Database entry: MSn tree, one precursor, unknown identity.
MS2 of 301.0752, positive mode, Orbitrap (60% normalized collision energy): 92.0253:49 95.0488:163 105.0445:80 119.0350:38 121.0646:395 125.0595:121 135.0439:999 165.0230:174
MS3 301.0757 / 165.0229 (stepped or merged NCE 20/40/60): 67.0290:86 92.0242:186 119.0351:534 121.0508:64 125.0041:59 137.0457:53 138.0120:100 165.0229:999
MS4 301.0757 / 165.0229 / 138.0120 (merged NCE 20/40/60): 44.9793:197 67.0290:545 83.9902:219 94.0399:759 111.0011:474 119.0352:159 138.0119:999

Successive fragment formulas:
C14H13N4O2S+, minus C8H8O2 gives C6H5N4S+, minus CHN gives C5H4N3S+
- What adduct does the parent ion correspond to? [M+H]+
- Suggest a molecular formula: C14H12N4O2S
- Which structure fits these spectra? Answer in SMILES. COc1ccc(C(=O)CSc2ncnc3nc[nH]c23)cc1
